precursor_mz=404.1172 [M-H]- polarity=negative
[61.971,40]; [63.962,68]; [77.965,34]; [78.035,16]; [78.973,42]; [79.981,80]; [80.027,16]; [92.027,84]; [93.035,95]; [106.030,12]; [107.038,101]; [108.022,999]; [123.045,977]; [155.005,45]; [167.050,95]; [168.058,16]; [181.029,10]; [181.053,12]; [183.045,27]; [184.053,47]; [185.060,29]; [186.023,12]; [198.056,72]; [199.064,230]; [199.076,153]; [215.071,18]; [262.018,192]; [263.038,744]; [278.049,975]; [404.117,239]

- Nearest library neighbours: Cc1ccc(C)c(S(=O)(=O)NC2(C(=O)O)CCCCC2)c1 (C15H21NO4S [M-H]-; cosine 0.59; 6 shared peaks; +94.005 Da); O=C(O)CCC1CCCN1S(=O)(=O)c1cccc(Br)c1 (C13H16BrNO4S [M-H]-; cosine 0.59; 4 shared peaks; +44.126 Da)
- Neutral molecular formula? C20H23NO6S
- Annotated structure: COc1ccccc1Oc1ccc(S(=O)(=O)NC2(C(=O)O)CCCCC2)cc1
- Instrument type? Orbitrap ID-X, MSn scans merged into one pseudo-MS2
- Energy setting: NCE 20/30/40/60 merged
